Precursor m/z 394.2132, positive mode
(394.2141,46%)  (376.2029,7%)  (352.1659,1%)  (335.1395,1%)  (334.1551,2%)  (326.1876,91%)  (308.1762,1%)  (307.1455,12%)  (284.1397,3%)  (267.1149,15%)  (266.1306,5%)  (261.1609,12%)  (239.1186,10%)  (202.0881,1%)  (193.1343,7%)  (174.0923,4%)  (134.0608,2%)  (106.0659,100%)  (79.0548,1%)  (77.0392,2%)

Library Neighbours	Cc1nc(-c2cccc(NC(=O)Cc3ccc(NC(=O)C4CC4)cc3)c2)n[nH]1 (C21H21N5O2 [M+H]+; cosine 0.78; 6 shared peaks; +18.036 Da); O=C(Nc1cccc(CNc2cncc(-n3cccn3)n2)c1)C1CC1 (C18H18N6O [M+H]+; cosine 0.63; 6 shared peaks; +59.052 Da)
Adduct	[M+H]+
Candidate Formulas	C23H27N3O3 (+1.7 ppm), C20H31N3O3S (-6.8 ppm), C16H32FN5OS2 (+6.8 ppm); 62 CHNOPSFCl formulas within 10 ppm
Formula	C23H27N3O3
Precursor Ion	C23H28N3O3+
Fragments	326.1876 C19H24N3O2+, 307.1455 C19H19N2O2+, 106.0659 C7H8N+
Smiles	CC(C)NC(=O)Cc1ccc(NC(=O)Cc2ccc(NC(=O)C3CC3)cc2)cc1
Instrument	Bruker timsTOF Pro 2
Collision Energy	stepped 20/40/60 eV
Ccs	194.9
